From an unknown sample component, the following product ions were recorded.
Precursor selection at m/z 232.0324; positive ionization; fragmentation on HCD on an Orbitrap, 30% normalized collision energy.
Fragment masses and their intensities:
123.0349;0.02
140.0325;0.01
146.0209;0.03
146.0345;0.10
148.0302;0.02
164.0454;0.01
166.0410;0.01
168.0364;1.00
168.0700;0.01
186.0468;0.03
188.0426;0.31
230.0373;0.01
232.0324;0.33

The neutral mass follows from [M+H]+ as 232.0324 - 1.0073 = 231.0251 Da.
9 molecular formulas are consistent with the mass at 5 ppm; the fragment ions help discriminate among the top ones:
C6H15ClNO2PS +0.7 ppm, 69%
C8H4F3N3O2 -1.9 ppm, 96%
C5H11ClFN3O2S +2.9 ppm, 67%
C11H3F2N3O +3.1 ppm, 74%
Result: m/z 188.0426 explained (C7H5F3N3+, C8H4F3N3O2); not explained (C11H3F2N3O).
The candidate C8H4F3N3O2 wins on explained fragment intensity; error -1.9 ppm, RDBE 7.
Candidate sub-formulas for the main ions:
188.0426 C7H5F3N3+, loss of carbon dioxide (CO2)
168.0364 C7H4F2N3+, loss of CHFO2
146.0345 C7H4N3O+, loss of CHF3O
Fragment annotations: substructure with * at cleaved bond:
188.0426 *c1nnc2c(C(F)(F)F)cccn12
146.0345 *C(=O)c1nnc2c(*)cccn12
Formula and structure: C8H4F3N3O2; O=C(O)c1nnc2c(C(F)(F)F)cccn12
